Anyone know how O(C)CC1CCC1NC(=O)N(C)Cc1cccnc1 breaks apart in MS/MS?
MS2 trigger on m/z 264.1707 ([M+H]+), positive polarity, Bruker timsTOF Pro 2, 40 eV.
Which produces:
strong (>30%): 92.0503 [C6H6N+]
medium (5-30%): 94.0663 [C6H8N+] 123.0927 [C7H11N2+]
weak (<5%): 80.0504 [C5H6N+] 108.0688 [C6H8N2+] 121.0767 [C7H9N2+] 192.1141 [C10H14N3O+]
